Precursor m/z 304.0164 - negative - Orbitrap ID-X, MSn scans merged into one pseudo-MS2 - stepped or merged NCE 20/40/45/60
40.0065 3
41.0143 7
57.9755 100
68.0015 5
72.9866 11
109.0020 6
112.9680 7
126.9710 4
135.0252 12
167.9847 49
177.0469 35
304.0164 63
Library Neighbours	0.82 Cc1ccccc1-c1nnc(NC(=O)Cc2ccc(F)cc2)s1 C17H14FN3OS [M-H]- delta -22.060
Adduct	[M-H]-
Neutral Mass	305.0246
Candidate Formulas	C8H14ClF2N3OS2 (+0.6 ppm), C14H6F3N3S (+0.7 ppm), C11H5ClFN7O (+2.8 ppm), C11H7F4N3OS (-3.0 ppm), C13H5F2N3O4 (-3.7 ppm); 32 CHNOPSFCl formulas within 5 ppm
Formula	C11H7F4N3OS
Fragments	167.9847 C3HF3N3S-; 135.0252 C8H4FO-
Smiles	O=C(Cc1ccc(F)cc1)Nc1nnc(C(F)(F)F)s1
